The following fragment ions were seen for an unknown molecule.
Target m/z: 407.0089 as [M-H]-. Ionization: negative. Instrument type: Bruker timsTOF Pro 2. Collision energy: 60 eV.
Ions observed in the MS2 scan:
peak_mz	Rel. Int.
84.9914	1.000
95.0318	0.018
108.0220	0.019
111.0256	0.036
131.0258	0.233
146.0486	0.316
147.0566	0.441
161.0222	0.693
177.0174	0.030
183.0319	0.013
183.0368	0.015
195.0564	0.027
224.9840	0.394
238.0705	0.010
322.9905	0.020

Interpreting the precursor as [M-H]- gives M = 407.0089 + 1.0073, i.e. 408.0162 Da.
Mass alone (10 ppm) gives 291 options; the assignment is C15H12ClF3N2O4S, error +0.8 ppm, RDBE 9.
Peak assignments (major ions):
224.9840 C7H4F3O3S-, loss of C8H7ClN2O
161.0222 C7H4F3O-, loss of C8H7ClN2O3S
147.0566 C8H7N2O-, loss of C7H4ClF3O3S
146.0486 C8H6N2O-, loss of C7H5ClF3O3S
84.9914 CF3O-, loss of C14H11ClN2O3S
We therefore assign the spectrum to CC(=O)Nc1ccc(NS(=O)(=O)c2ccc(OC(F)(F)F)cc2)cc1Cl, a compound of formula C15H12ClF3N2O4S.
